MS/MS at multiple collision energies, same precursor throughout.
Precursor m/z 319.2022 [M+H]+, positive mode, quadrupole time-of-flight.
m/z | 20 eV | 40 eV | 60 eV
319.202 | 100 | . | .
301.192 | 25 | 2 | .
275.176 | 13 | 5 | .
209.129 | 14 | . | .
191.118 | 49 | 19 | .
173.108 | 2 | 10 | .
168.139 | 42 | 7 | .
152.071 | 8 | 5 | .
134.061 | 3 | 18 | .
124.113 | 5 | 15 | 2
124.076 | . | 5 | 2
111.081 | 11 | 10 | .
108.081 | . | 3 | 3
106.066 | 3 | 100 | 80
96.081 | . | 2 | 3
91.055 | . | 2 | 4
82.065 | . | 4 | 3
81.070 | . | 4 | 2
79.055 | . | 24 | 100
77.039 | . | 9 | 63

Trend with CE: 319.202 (C18H27N2O3+) dominant early, 79.055 (C6H7+) dominant late.
Assign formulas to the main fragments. 301.192 C18H25N2O2+; 275.176 C16H23N2O2+; 209.129 C11H17N2O2+; 191.118 C11H15N2O+; 173.108 C11H13N2+; 168.139 C10H18NO+; 134.061 C8H8NO+; 124.113 C8H14N+. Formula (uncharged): C18H26N2O3. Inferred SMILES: O=C(c1cccc(CC)n1)N1CC(C)OC2(CCOC(C)C2)C1.
